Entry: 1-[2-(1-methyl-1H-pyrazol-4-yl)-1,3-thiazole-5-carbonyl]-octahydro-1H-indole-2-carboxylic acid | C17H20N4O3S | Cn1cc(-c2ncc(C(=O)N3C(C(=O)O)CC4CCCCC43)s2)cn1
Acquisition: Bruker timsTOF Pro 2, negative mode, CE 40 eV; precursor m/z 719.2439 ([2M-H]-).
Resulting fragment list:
strong (>30%): 315.1284 [C16H19N4OS-] 359.1186 [C17H19N4O3S-]
medium (5-30%): 164.0290 [C7H6N3S-] 208.0802
